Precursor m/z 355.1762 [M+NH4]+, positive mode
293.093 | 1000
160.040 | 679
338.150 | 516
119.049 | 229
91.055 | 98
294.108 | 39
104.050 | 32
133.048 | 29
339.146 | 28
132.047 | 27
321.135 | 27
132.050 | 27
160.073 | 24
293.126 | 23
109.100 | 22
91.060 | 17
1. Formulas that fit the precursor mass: C19H19N3O3 (-0.8 ppm), C11H21ClFN7O2 (-1.6 ppm), C15H15N9O (+7.2 ppm), C9H22F3N5O3S (+8.4 ppm); 50 CHNOPSFCl formulas within 10 ppm
2. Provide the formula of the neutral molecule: C19H19N3O3
3. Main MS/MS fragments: 338.150 C19H20N3O3+, 293.093 C17H13N2O3+, 160.040 C9H6NO2+
4. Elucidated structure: CCNC(=O)c1cccc(CNC(=O)c2ccc3c(c2)CC(=O)N3)c1
5. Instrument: Bruker timsTOF Pro 2
6. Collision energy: 20/40/60 eV combined
7. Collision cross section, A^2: 194.6
